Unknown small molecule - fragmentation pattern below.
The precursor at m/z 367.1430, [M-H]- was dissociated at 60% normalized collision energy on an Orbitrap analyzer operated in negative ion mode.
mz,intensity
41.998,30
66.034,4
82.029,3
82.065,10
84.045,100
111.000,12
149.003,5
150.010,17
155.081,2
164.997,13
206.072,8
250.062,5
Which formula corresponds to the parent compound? C18H25ClN2O4
Resolved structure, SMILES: COC(=O)CCCNC(=O)C(CC(C)C)NC(=O)c1ccc(Cl)cc1
